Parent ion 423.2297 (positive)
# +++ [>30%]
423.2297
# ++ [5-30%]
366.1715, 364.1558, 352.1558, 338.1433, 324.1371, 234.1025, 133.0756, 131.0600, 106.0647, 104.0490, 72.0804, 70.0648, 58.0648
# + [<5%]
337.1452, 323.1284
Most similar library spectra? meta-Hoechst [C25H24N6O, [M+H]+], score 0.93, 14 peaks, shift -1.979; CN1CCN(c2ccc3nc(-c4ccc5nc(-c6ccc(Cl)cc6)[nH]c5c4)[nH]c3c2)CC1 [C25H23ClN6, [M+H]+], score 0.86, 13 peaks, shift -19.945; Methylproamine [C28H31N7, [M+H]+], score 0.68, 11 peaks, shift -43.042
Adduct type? [M+H]+
Formula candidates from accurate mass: C15H28F6N6O (-1.1 ppm), C26H26N6 (+1.3 ppm), C23H27FN6O (-1.5 ppm), C20H28F2N6O2 (-4.2 ppm); 49 CHNOPSFCl formulas within 5 ppm
Chemical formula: C26H26N6
Which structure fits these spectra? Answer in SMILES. c1cc2nc(-c3ccc4nc(-c5ccc(C)cc5)[nH]c4c3)[nH]c2cc1N1CCN(C)CC1
Instrument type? Orbitrap ID-X
Energy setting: stepped or merged NCE 20/60/75
